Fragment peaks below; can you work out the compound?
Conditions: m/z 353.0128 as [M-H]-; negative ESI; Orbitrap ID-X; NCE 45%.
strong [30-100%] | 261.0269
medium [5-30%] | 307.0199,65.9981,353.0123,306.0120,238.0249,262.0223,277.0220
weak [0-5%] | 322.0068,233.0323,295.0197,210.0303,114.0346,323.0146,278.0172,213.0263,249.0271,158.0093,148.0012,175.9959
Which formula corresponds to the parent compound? C13H5F3N4O5
Molecular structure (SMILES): C(#N)c1c(C(F)(F)F)c([N+](=O)[O-])c(-c2cccc([N+](=O)[O-])c2)[nH]c1=O
Name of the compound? SynuClean-D
